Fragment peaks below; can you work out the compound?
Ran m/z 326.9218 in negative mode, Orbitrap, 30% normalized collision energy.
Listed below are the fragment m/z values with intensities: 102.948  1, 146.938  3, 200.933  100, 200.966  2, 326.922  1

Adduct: [M-H]-
Neutral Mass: 327.9299
Formula: C12H6Cl2N2OS2
Smiles: O=C(Nc1nccs1)c1sc2cc(Cl)ccc2c1Cl
